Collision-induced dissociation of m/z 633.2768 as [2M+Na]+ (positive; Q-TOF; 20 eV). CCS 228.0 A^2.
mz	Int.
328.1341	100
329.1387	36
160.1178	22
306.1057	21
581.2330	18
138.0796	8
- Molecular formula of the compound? C17H20FNO3
- How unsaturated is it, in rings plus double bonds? 8
